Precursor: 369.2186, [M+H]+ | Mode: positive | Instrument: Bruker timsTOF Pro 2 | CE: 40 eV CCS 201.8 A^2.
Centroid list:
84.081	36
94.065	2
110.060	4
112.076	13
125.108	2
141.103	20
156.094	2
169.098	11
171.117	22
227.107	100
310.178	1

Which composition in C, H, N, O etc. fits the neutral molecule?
C22H28N2O3
Annotated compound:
1-[5-(4-tert-butylphenyl)furan-2-carbonyl]-N-methylpiperidine-3-carboxamide
Which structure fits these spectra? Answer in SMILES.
N1(C(=O)c2ccc(-c3ccc(C(C)(C)C)cc3)o2)CCCC(C(=O)NC)C1
